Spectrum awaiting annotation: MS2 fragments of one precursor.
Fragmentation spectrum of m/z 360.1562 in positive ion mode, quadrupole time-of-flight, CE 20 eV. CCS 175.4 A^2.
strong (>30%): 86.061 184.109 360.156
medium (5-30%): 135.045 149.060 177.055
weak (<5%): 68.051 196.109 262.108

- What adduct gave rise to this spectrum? [M+H]+
- Which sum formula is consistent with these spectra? C18H21N3O5
- Write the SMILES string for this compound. CCc1noc(C2CC(O)CN2C(=O)CCc2cccc3c2OCO3)n1
